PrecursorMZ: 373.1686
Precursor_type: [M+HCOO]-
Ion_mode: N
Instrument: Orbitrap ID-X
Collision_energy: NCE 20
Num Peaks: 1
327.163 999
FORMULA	C18H21FN4O
PRECURSOR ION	C19H22FN4O3-
FRAGMENTS	327.163 C18H20FN4O-
NAME	N-(2-ethylpyrimidin-5-yl)-3-[(4-fluorophenyl)methyl]pyrrolidine-1-carboxamide
SMILES	CCc1ncc(NC(=O)N2CCC(Cc3ccc(F)cc3)C2)cn1
